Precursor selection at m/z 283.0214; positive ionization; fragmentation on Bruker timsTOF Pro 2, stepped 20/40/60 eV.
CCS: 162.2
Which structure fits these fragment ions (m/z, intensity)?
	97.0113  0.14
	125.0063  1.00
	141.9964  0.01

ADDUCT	[M+H]+
NEUTRAL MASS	282.0133
PRECURSOR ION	C11H11N2O3S2+
FORMULA	C11H10N2O3S2
GROUPS	carboxylic acid; amide; thiophene; thiazole
SMILES	Cc1cscc1C(=O)NCc1nc(C(=O)O)cs1
